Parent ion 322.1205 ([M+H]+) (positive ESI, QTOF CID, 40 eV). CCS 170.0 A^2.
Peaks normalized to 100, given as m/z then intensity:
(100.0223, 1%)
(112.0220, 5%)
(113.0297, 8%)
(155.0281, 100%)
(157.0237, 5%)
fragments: 155.0281 C6H7N2OS+, 113.0297 C5H7NS+, 112.0220 C5H6NS+
formula: C13H18F3N3OS
rdbe: 5
groups: urea, thiazole, trifluoromethyl
smiles: Cc1ncc(CNC(=O)N(CCC(F)(F)F)C2CCC2)s1
